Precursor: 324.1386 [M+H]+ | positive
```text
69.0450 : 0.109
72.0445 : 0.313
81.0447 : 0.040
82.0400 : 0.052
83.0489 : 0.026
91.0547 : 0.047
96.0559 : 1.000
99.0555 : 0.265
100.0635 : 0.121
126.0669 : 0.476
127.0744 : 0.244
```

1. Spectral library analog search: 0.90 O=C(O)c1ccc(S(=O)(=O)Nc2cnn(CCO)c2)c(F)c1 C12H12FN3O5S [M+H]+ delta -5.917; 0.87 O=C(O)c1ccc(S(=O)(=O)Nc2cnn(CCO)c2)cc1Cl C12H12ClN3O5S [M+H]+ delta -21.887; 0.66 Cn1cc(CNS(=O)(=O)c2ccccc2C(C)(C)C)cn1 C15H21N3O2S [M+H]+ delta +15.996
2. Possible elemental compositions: C12H22FN3O4S (-0.6 ppm), C15H21N3O3S (+3.0 ppm), C13H18FN7S (-4.7 ppm), C10H21F4N3O2S (+7.0 ppm), C7H20ClF2N7O3 (+9.0 ppm); 42 CHNOPSFCl formulas within 10 ppm
3. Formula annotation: C15H21N3O3S
4. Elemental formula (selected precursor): C15H22N3O3S+
5. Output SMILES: CC(C)(C)c1ccccc1S(=O)(=O)Nc1cnn(CCO)c1
6. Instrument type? Bruker timsTOF Pro 2
7. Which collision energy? 40 eV
8. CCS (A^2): 180.2
